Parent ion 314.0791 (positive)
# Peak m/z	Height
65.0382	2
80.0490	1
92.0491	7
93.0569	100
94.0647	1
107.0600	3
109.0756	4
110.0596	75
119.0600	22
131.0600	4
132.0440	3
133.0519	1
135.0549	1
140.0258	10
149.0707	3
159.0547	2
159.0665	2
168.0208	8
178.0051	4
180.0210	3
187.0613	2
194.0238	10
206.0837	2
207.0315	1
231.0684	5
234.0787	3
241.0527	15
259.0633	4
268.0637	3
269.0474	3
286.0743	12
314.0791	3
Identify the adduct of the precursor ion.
[M+H]+
Mass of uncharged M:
313.0730
What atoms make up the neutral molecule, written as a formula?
C15H12ClN5O
Assign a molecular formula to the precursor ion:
C15H13ClN5O+
Annotated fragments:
119.0600 C7H7N2+; 109.0756 C6H9N2+; 93.0569 C6H7N+; 92.0491 C6H6N+
SMILES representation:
O=C(NCc1ccccn1)c1cn(-c2cccc(Cl)c2)nn1
Instrument:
Orbitrap ID-X
Collision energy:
NCE 30
